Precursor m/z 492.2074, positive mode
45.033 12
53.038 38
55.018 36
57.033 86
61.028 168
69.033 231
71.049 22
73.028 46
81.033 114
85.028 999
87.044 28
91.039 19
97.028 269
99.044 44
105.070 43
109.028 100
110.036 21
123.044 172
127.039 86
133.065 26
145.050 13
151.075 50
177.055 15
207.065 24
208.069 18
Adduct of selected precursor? [M+NH4]+. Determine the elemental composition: C21H30O12. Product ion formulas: 123.044 C7H7O2+, 109.028 C6H5O2+, 97.028 C5H5O2+, 85.028 C4H5O2+, 81.033 C5H5O+, 69.033 C4H5O+, 61.028 C2H5O2+, 57.033 C3H5O+. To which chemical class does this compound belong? Organooxygen compounds / Carbohydrates and carbohydrate conjugates. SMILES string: C=CCc1ccc(OC2OC(COC3OC(CO)C(O)C(O)C3O)C(O)C(O)C2O)c(O)c1. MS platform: Orbitrap ID-X. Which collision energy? NCE 60%.
